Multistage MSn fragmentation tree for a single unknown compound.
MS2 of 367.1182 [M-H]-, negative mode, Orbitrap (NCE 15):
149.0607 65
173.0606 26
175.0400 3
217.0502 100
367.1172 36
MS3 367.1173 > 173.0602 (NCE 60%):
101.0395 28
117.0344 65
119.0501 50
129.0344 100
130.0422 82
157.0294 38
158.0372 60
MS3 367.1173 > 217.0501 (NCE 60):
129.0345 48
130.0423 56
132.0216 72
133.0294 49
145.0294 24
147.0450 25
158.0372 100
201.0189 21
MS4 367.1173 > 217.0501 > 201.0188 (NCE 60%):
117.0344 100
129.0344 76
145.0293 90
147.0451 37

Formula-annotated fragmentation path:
C21H19O6- -(C10H10O4)-> C11H9O2-
C21H19O6- -(C9H10O2)-> C12H9O4- -(CH4)-> C11H5O4-
1. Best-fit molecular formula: C21H20O6
2. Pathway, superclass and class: Shikimates and Phenylpropanoids > Diarylheptanoids > Linear diarylheptanoids
3. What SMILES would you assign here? COc1cc(C=CC(=O)CC(=O)C=Cc2ccc(O)c(OC)c2)ccc1O
4. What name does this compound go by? curcumin
